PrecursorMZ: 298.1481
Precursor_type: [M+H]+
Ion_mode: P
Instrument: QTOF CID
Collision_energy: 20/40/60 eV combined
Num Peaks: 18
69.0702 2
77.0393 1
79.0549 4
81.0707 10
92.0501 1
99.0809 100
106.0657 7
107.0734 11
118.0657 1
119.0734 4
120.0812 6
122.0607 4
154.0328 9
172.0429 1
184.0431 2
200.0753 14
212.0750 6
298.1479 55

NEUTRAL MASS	297.1399
PRECURSOR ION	C15H24NO3S+
FRAGMENTS	200.0753 C9H14NO2S+; 154.0328 C7H8NOS+; 107.0734 C7H9N+; 99.0809 C6H11O+; 81.0707 C6H9+
FORMULA	C15H23NO3S
RDBE	5
GROUPS	aniline nitrogen; benzene ring
NAME	4-(ethanesulfonyl)-N-methyl-N-[(oxan-4-yl)methyl]aniline
SMILES	CCS(=O)(=O)c1ccc(N(C)CC2CCOCC2)cc1
